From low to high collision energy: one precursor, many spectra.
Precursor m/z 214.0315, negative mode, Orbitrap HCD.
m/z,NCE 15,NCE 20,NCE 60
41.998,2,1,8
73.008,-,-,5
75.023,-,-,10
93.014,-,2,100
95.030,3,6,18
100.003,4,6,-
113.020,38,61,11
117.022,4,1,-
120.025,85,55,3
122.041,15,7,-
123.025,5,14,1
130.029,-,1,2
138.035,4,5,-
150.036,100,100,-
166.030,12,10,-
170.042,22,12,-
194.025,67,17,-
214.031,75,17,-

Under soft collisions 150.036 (C8H5FNO-) leads; under hard collisions 93.014 (C6H2F-) leads.
Identify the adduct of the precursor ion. [M-H]-
Give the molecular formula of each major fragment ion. 194.025 C9H5FNO3-; 170.042 C8H6F2NO-; 166.030 C8H5FNO2-; 150.036 C8H5FNO-; 123.025 C7H4FO-; 122.041 C7H5FN-; 120.025 C7H3FN-; 113.020 C6H3F2-
Composition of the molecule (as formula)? C9H7F2NO3
Translate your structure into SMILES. O=C(O)CNC(=O)c1ccc(F)cc1F
